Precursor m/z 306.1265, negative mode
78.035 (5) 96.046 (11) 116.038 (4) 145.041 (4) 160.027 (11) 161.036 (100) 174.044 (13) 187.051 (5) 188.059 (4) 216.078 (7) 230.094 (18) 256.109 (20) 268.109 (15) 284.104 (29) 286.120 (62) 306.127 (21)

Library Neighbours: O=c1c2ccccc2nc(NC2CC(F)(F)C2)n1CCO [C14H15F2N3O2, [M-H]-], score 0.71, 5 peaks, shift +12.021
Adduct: [M-H]-
Candidate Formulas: C15H18FN3O3 (+1.8 ppm), C13H20F3N3S (+2.5 ppm), C13H15F2N7 (-6.3 ppm), C15H18F5N (-7.0 ppm), C8H21N9S2 (-7.7 ppm); 32 CHNOPSFCl formulas within 10 ppm
Formula: C15H18FN3O3
Fragments: 286.120 C15H16N3O3-, 268.109 C15H14N3O2-, 256.109 C14H14N3O2-, 230.094 C12H12N3O2-, 216.078 C11H10N3O2-, 187.051 C10H7N2O2-, 96.046 C5H6NO-, 78.035 C5H4N-
Groups: alcohol, benzene ring, pyrrolidine, pyrimidine
Smiles: O=c1c2ccccc2nc(N2CCC(F)(CO)C2)n1CCO
Instrument: Bruker timsTOF Pro 2
Collision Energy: 40 eV
Ccs: 165.6
